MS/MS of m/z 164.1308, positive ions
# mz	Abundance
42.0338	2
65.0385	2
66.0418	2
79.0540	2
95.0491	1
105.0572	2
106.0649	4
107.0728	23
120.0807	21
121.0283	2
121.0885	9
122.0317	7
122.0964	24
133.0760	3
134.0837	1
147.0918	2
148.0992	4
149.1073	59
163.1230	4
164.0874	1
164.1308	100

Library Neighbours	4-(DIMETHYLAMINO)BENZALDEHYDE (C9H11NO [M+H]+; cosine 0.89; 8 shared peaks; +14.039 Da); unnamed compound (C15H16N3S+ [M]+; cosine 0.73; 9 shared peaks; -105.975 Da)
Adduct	[M]+
Formula	C10H16N2
Neutral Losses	CH3 (a methyl radical) to 149.1073
Smiles	CN(C)c1ccc(N(C)C)cc1
Instrument	Orbitrap ID-X
Collision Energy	NCE 20/45/60 merged
